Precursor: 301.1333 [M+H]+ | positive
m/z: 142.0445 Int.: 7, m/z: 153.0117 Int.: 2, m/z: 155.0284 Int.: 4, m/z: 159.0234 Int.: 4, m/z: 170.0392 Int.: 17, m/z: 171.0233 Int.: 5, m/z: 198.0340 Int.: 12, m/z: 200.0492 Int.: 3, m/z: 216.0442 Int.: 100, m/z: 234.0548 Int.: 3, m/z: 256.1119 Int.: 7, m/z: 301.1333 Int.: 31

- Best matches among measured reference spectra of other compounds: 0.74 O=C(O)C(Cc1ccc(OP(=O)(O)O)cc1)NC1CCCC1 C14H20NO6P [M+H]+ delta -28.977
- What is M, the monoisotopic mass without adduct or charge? 300.1256
- Molecular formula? C12H20N4O3S
- Which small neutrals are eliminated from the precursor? CH3NO (formamide (or NH3 + CO)) to 256.1119
- Inferred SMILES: CCN(C1CC1)S(=O)(=O)c1c(C)nn(CC(N)=O)c1C
- MS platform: Bruker timsTOF Pro 2
- CE: 20 eV
- CCS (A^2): 167.4
